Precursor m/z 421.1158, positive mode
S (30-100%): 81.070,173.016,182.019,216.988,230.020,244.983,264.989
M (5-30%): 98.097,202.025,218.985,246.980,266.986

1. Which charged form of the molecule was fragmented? [M+H]+
2. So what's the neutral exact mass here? 420.1075
3. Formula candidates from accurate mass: C21H22ClFN2O2S (+2.5 ppm), C14H30ClN2O4PS2 (+2.9 ppm), C15H24Cl2F6O2 (+6.6 ppm); 243 CHNOPSFCl formulas within 10 ppm
4. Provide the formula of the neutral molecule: C21H22ClFN2O2S
5. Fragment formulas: 264.989 C13H7ClFOS+; 244.983 C13H6ClOS+; 216.988 C12H6ClS+; 202.025 C12H7FS+; 98.097 C6H12N+; 81.070 C6H9+
6. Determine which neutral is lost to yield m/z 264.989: C8H16N2O
7. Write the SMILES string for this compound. C1CC(NC(C)=O)CCC1NC(=O)c1c(F)cccc1Sc1ccc(Cl)cc1
8. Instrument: Bruker timsTOF Pro 2
9. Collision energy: 60 eV
10. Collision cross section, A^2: 202.9
